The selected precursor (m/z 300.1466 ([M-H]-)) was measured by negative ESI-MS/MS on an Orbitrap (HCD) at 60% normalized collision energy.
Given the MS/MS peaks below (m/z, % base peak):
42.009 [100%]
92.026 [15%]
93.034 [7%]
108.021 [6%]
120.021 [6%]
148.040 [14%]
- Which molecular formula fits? C15H19N5O2
- Propose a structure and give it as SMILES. CC(C)Oc1ccc(C(=O)N2CCC(c3nn[nH]n3)C2)cc1
